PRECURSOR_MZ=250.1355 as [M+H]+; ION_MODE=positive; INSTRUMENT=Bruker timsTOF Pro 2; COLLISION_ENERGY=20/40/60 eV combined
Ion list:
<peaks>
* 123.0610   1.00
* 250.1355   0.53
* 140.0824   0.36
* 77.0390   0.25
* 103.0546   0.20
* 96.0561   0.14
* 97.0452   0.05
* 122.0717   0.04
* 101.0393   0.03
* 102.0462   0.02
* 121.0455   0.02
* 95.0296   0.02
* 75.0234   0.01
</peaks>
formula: C13H16FN3O
smiles: C(CO)n1ccc(NCc2c(C)cccc2F)n1
name: 2-(3-{[(2-fluoro-6-methylphenyl)methyl]amino}-1H-pyrazol-1-yl)ethan-1-ol
